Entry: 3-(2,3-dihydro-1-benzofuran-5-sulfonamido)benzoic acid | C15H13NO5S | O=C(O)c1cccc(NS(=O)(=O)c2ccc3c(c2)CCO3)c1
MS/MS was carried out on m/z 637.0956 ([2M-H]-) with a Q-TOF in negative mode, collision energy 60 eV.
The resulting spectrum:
318.044, 100 <C15H12NO5S-> / 274.055, 16 <C14H12NO3S-> / 182.008, 16 <C11H4NS-> / 182.004, 7 <C8H6O3S-> / 136.040, 2 <C7H6NO2-> / 134.036, 3 / 134.022, 4 / 119.051, 8 <C8H7O->
118.043, 12 <C8H6O-> / 91.048, 3
CCS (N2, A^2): 227.3
